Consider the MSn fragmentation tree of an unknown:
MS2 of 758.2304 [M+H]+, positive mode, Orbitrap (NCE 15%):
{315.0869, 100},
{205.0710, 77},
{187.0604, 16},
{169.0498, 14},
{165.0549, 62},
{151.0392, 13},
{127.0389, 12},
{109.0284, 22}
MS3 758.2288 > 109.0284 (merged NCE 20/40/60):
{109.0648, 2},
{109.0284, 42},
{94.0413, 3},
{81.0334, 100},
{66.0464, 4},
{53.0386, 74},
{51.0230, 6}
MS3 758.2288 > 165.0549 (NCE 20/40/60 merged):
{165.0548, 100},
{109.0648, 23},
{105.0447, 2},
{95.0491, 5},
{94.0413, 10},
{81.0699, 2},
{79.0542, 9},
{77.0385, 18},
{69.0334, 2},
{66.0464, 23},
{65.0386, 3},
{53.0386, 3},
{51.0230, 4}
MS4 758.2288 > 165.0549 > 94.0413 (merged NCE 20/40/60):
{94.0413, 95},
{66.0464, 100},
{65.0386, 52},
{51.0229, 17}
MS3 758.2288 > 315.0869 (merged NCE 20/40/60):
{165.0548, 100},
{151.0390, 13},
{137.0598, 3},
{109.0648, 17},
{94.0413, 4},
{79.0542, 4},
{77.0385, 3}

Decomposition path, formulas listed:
C36H40NO17+ -(C30H35NO15)-> C6H5O2+
C36H40NO17+ -(C27H31NO14)-> C9H9O3+ -(C3H3O2)-> C6H6O+
C36H40NO17+ -(C19H25NO11)-> C17H15O6+
- Neutral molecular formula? C36H39NO17
- Compound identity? Amidepsine I
- SMILES: Oc1cc(OC(=O)c2c(C)cc(OC(=O)c3c(C)cc(OC)cc3O)cc2OC2OC(CO)C(O)C(O)C2OC(C)=O)cc(C)c1C(=O)NC(C)C(=O)O
